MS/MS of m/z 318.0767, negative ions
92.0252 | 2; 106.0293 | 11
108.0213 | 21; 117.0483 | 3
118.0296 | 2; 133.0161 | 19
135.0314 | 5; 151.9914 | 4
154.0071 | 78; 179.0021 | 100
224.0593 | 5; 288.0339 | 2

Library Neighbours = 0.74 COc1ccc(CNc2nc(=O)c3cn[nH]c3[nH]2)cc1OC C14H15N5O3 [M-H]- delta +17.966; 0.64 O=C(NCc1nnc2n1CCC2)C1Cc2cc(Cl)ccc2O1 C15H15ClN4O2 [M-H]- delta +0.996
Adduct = [M-H]-
Neutral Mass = 319.0836
Candidate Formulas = C14H14ClN5O2 (+1.2 ppm), C12H18FN3O2S2 (+4.8 ppm), C8H19Cl2N5O4 (+8.0 ppm), C11H18ClN5O2S (-9.4 ppm); 67 CHNOPSFCl formulas within 10 ppm
Formula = C14H14ClN5O2
Fragments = 154.0071 C7H5ClNO-, 151.9914 C7H3ClNO-, 135.0314 C5H3N4O-, 133.0161 C5HN4O-
Smiles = CCOc1ccc(CNc2nc(=O)c3cn[nH]c3[nH]2)cc1Cl
Instrument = Bruker timsTOF Pro 2
Collision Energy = 60 eV
Ccs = 178.8
